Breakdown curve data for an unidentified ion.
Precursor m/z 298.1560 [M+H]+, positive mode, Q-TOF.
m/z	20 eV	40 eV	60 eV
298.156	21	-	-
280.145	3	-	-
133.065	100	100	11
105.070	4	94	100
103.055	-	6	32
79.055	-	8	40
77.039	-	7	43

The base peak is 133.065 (C9H9O+) when the collision energy is low and 105.070 (C8H9+) when it is high.
Formula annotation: C17H19N3O2. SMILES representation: C(=O)(NCc1cc(=O)[nH]c(C2CC2)n1)c1cccc(C)c1C.
